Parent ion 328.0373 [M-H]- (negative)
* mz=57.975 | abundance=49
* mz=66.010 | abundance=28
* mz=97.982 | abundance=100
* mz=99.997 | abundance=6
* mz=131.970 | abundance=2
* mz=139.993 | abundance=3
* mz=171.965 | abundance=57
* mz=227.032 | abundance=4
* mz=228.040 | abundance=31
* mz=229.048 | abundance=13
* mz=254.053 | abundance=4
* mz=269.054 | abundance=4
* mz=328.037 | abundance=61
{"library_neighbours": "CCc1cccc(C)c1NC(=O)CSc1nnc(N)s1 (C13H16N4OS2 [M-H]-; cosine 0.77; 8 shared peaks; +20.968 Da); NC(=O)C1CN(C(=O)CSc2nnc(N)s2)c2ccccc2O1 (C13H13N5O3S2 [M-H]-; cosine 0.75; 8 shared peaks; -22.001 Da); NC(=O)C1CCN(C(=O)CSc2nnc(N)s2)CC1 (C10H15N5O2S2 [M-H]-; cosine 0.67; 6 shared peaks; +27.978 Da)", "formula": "C11H15N5OS3", "fragments": "171.965 C4H2N3OS2-, 97.982 C2N3S-, 57.975 CNS-", "groups": "amide, thioether, thiazole", "smiles": "CC(C)(C)c1csc(NC(=O)CSc2nnc(N)s2)n1", "instrument": "Orbitrap ID-X", "collision_energy": "NCE 20"}
